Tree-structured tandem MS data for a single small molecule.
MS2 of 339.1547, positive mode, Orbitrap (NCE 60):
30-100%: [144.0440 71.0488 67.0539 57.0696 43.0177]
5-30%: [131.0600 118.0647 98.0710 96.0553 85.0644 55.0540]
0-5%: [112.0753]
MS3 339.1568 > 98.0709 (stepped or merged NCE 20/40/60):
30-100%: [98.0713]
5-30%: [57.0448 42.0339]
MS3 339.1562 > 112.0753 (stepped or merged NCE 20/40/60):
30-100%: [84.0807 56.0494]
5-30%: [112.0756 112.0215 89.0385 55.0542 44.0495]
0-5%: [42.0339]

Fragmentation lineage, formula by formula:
C17H19N6O2+ -(C13H11N3O2)-> C4H8N3+
Q: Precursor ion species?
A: [M+H]+
Q: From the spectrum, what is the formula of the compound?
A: C17H18N6O2
Q: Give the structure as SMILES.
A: O=C(Nc1cnn(CC2CCCO2)c1)c1cn(-c2ccccc2)nn1
